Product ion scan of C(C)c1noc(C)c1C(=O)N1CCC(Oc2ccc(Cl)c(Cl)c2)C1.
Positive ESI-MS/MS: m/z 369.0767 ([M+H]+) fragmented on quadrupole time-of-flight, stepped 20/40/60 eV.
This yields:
MINOR: 158.977 [C7H5Cl2+] 186.972 [C8H5Cl2O+]
INTERMEDIATE: 68.014 [C3H2NO+] 207.114 [C11H15N2O2+]
DOMINANT: 96.045 [C5H6NO+] 138.055 [C7H8NO2+] 369.077 [C17H19Cl2N2O3+]
Ion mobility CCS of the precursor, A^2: 185.6
